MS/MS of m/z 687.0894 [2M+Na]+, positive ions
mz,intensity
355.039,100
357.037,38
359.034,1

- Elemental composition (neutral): C15H13ClN4OS
- how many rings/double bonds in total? 11
- Instrument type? Bruker timsTOF Pro 2
- Collision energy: 40 eV
- Collision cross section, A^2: 263.2
